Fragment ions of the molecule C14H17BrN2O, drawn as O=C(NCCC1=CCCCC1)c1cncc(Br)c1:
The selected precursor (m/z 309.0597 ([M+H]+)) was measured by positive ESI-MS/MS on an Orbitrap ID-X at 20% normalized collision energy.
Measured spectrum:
| 309.060 | 999 | C14H18BrN2O+
| 212.966 | 133 | C7H6BrN2O+
| 188.966 | 30 |
| 185.955 | 43 | C6H5BrNO+
| 170.955 | 30 | C5H4BrN2+
| 109.101 | 21 | C8H13+
